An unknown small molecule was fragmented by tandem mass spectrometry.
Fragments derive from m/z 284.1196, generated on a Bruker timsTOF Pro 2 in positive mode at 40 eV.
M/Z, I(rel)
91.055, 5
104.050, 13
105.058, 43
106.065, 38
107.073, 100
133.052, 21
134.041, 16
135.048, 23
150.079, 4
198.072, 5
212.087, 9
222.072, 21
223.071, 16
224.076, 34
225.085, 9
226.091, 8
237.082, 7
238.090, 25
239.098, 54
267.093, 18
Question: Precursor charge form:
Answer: [M+H]+
Question: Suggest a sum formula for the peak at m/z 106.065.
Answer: C7H8N+
Question: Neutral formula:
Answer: C16H14FN3O
Question: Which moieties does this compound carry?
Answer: amide; aniline nitrogen; nitrile; benzene ring; aryl fluoride
Question: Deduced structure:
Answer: Cc1c(NCc2cc(F)ccc2C#N)cccc1C(N)=O
